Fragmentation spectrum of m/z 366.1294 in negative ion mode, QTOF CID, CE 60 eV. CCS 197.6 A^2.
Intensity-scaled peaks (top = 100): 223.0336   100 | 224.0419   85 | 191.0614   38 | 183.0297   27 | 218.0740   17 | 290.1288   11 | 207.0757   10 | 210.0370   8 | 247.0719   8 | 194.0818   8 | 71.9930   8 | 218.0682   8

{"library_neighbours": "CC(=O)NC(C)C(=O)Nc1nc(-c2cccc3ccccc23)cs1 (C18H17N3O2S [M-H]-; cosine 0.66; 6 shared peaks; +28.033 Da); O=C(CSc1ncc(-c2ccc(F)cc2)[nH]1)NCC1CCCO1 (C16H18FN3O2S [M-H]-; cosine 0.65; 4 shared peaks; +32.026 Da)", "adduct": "[M-H]-", "neutral_mass": "367.1354", "formula": "C20H21N3O2S", "groups": "amide, benzene ring, thiazole", "smiles": "c1(-c2csc(NC(=O)C(NC(C)=O)C(C)C)n2)ccc2ccccc2c1"}
